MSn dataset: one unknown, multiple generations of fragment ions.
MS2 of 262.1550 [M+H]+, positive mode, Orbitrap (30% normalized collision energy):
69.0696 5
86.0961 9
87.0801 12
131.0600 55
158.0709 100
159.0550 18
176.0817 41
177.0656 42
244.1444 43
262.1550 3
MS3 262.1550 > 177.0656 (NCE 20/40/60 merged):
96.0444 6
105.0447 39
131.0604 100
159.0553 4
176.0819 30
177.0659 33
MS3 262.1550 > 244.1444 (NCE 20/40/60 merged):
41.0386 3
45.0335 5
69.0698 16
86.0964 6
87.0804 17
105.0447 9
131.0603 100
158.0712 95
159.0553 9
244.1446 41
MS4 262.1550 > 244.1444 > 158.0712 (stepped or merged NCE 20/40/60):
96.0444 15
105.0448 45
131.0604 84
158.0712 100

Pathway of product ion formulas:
C14H20N3O2+ -(H2O)-> C14H18N3O+ -(C5H10O)-> C9H8N3+
Which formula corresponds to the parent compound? C14H19N3O2. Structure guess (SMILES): CC(O)C(C)(C)NC(=O)Cc1cn2ccccc2n1.
